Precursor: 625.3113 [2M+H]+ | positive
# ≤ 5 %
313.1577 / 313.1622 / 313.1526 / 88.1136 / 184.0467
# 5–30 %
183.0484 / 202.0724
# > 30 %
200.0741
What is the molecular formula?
C15H24N2O3S
Label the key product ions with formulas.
200.0741 C9H14NO2S+; 183.0484 C9H11O2S+
Which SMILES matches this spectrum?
CC(C)C(C)NC(=O)NCCCS(=O)(=O)c1ccccc1
Instrument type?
Bruker timsTOF Pro 2
Energy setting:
40 eV
Collision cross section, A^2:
257.7
